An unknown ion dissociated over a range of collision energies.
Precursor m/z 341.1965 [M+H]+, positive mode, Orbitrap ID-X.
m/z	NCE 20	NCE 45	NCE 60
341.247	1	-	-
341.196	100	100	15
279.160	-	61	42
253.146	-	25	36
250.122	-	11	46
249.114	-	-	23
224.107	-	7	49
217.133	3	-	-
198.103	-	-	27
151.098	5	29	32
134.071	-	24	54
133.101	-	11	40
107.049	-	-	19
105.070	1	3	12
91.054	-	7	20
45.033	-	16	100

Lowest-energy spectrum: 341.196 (C19H25N4O2+) on top. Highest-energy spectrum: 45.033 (C2H5O+) on top.
Formula	C19H24N4O2
Smiles	CCc1nn2c(NCCOCCO)cc(C)nc2c1-c1ccccc1
